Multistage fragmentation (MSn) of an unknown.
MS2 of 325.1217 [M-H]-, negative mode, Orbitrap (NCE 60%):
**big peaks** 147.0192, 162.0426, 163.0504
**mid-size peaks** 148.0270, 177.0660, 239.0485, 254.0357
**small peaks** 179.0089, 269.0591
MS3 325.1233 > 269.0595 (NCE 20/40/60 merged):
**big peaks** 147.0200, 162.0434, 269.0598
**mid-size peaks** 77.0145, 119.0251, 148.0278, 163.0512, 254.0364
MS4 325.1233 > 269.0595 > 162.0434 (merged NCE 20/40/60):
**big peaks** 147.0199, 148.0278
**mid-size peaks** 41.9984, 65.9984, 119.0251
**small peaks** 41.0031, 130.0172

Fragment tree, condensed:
C15H21N2O4S- -(C4H8)-> C11H13N2O4S- -(C3H7O2S)-> C8H6N2O2-
- MolecularFormula: C15H22N2O4S
- Elucidated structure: CC1(C)COc2cc(NS(=O)(=O)C(C)C)ccc2N(C)C1=O
